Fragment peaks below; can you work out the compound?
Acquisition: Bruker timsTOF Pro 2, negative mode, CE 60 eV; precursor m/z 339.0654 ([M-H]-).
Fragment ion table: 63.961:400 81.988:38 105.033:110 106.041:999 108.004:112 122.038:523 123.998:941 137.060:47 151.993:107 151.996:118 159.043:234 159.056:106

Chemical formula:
C14H16N2O6S
Compound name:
2-{5-[(5-ethyl-1,2-oxazol-4-yl)sulfamoyl]-2-methoxyphenyl}acetic acid
Proposed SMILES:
CCc1oncc1NS(=O)(=O)c1ccc(OC)c(CC(=O)O)c1
